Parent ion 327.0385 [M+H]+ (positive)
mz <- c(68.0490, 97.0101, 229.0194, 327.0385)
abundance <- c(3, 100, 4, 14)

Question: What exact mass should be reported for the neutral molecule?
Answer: 326.0314
Question: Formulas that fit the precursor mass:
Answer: C14H15ClN2OS2 (-0.6 ppm), C12H17ClFO3PS (+1.1 ppm), C9H7ClF4N6O (+1.9 ppm), C12H11N2O7P (+2.6 ppm), C7H3F5N8O2 (+4.0 ppm); 61 CHNOPSFCl formulas within 5 ppm
Question: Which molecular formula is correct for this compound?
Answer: C14H15ClN2OS2
Question: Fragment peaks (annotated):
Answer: 229.0194 C9H10ClN2OS+, 97.0101 C5H5S+, 68.0490 C4H6N+
Question: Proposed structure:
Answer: O=C(NC1CCN(Cc2ccsc2)C1)c1ccc(Cl)s1
Question: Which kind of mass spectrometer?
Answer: Orbitrap ID-X
Question: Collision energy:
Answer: 30% (normalized)
